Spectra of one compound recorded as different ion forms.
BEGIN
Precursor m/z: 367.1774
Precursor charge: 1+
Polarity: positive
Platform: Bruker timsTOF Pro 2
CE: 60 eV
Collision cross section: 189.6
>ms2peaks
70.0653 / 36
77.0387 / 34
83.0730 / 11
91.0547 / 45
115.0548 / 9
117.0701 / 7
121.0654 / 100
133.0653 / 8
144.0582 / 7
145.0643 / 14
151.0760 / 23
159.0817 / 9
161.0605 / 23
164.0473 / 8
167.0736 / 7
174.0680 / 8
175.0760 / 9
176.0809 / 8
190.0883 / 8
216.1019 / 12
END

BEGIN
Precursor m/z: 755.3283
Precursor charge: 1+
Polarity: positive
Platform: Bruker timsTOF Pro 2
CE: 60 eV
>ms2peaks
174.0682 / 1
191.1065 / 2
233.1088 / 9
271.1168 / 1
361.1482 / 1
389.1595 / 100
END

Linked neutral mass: 366.1701 from 367.1774 as [M+H]+, 366.1695 from 755.3283 as [2M+Na]+
Formula	C20H22N4O3
Fragments	from the [M+H]+ precursor, 151.0760 C9H11O2+; 121.0654 C8H9O+; 91.0547 C7H7+; 77.0387 C6H5+; 70.0653 C4H8N+
Name	2-(1H-1,2,3-benzotriazol-1-yl)-1-[2-(2,4-dimethoxyphenyl)pyrrolidin-1-yl]ethan-1-one
Smiles	COc1ccc(C2CCCN2C(=O)Cn2nnc3ccccc32)c(OC)c1
